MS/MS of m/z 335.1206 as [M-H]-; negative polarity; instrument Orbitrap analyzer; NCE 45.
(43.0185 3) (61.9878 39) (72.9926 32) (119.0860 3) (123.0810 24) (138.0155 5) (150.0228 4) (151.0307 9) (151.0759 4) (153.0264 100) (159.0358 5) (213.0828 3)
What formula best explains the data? C17H18F2N2O3. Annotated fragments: 153.0264 C7H3F2N2-; 123.0810 C8H11O-; 72.9926 C2HO3-. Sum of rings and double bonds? 9. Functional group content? carboxylic acid; aniline nitrogen; nitrile; benzene ring; piperidine; aryl fluoride. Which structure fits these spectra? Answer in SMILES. N#Cc1cc(F)c(N2CCC(C3CCC(C(=O)O)O3)CC2)c(F)c1. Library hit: (2R,5S)-5-[1-(4-cyano-2,6-difluorophenyl)piperidin-4-yl]oxolane-2-carboxylic acid.
